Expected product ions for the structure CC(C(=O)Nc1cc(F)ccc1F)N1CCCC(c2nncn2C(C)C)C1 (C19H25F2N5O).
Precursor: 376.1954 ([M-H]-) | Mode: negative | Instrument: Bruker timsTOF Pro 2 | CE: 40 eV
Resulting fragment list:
s (over 30%): 136.020 [C7H3FNO-]. m (5 to 30%): 96.057 [C4H6N3-]; 125.027; 126.036; 128.032 [C6H4F2N-]; 177.114 [C9H13N4-]; 189.114 [C10H13N4-]; 191.063 [C10H8FN2O-]; 231.161 [C13H19N4-]; 314.143 [C16H17FN5O-]; 356.189 [C19H23FN5O-]; 376.196 [C19H24F2N5O-]. w (up to 5%): 149.083 [C7H9N4-]; 150.035; 164.052 [C9H7FNO-]; 179.063 [C9H8FN2O-]; 199.068 [C9H9F2N2O-]; 273.115; 313.134.
Collision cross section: 184.3
